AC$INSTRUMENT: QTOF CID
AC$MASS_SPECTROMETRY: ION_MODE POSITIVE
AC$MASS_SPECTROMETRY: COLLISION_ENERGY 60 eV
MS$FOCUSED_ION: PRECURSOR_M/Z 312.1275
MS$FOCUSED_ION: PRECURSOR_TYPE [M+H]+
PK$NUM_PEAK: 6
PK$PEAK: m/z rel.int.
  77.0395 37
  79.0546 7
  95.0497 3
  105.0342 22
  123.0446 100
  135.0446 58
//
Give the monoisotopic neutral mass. 311.1191
Write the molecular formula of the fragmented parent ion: C15H22NO4S+
Top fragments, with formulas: 135.0446 C8H7O2+, 123.0446 C7H7O2+, 77.0395 C6H5+
m/z 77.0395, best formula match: C6H5+
For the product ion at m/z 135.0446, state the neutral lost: C7H15NO2S
Any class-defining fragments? 77.0395 = phenyl
Which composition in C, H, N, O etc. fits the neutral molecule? C15H21NO4S
Ring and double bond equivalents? 6
Groups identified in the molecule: sulfone; tertiary amine; benzene ring
Output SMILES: C1CCOc2ccc(CN3CC(S(C)(=O)=O)C3)cc2OC1
